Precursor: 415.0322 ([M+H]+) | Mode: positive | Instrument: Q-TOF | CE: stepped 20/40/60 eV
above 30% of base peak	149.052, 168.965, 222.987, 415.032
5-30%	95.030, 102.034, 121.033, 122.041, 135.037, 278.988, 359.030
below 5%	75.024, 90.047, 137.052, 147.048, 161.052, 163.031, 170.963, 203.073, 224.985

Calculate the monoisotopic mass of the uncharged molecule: 414.0240
Proposed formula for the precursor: C17H13BrFN6O+
Key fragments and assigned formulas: 168.965 C7H6Br+, 149.052 C8H6FN2+, 137.052 C7H6FN2+, 135.037 C7H4FN2+, 95.030 C6H4F+
Give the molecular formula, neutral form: C17H12BrFN6O
Anyone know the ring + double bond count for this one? 14
2D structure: Fc1ccccc1-c1noc(Cn2nnnc2Cc2ccc(Br)cc2)n1
